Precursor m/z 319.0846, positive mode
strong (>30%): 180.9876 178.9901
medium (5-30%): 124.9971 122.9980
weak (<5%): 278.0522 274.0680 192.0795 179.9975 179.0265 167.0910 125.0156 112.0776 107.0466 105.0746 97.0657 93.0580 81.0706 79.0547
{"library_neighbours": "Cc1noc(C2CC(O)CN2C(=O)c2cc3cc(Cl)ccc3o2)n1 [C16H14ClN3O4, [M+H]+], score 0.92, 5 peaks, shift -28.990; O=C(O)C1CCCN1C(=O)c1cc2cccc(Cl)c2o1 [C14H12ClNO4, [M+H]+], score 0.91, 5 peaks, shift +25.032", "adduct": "[M+H-H2O]+", "neutral_mass": "336.0877", "formula": "C16H17ClN2O4", "fragments": "179.9975 C9H5ClO2+; 178.9901 C9H4ClO2+; 122.9980 C7H4Cl+", "rdbe": "9", "smiles": "NC(=O)CC1(O)CCCN(C(=O)c2cc3cc(Cl)ccc3o2)C1", "instrument": "Bruker timsTOF Pro 2", "collision_energy": "40 eV", "ccs": "172.5"}
